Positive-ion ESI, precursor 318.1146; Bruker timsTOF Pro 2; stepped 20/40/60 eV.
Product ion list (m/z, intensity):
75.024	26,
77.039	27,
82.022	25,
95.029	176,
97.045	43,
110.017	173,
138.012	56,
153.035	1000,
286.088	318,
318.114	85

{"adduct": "[M+H]+", "formula": "C17H16FNO4", "precursor_ion": "C17H17FNO4+", "smiles": "COC(=O)c1cc(C)cc(NC(=O)c2cc(F)ccc2OC)c1", "name": "methyl 3-(5-fluoro-2-methoxybenzamido)-5-methylbenzoate"}
